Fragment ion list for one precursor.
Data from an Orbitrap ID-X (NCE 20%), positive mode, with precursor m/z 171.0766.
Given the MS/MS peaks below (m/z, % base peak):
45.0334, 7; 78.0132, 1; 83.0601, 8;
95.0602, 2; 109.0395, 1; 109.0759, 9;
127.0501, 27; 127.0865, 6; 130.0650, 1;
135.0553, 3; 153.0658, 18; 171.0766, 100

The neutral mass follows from [M+H]+ as 171.0766 - 1.0073 = 170.0693 Da.
Q: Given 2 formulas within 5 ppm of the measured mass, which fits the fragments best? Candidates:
C7H10N2O3 +1.1 ppm, 94%
C5H12F2N2S +2.3 ppm, 0%
Assigning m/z 127.0501 as C5H7N2O2+ works for C7H10N2O3; the same peak has no subformula in C5H12F2N2S.
Fragment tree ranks C7H10N2O3 first (+1.1 ppm, RDBE 4).
Taking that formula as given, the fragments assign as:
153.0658 C7H9N2O2+, loss of water (H2O)
127.0865 C6H11N2O+, loss of carbon dioxide (CO2)
127.0501 C5H7N2O2+, loss of C2H4O
109.0759 C6H9N2+, loss of CH2O3
83.0601 C4H7N2+, loss of C3H4O3
45.0334 C2H5O+, loss of C5H6N2O2
Explained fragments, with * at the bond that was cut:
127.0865 *c1cn(CCO)nc1C
127.0501 *n1cc(C(=O)O)c(C)n1
109.0759 *CCn1cc(*)c(C)n1
83.0601 *c1cn(*)nc1C
Candidate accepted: C(CO)n1cc(C(=O)O)c(C)n1, C7H10N2O3.
